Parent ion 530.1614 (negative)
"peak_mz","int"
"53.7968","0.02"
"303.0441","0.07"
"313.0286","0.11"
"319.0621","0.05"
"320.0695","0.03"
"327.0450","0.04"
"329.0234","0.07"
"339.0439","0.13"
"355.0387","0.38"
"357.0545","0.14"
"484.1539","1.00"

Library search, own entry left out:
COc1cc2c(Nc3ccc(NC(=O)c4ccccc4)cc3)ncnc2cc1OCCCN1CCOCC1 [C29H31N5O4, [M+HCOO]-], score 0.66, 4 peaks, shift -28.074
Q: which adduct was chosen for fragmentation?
[M+HCOO]-
Formula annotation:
C24H25ClFN5O3
Can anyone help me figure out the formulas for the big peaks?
484.1539 C24H24ClFN5O3-
Output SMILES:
C=CC(=O)Nc1cc2c(Nc3ccc(F)c(Cl)c3)ncnc2cc1OCCCN1CCOCC1
Known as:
Canertinib
Which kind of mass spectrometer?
Orbitrap ID-X
Collision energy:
NCE 15/20/60 merged
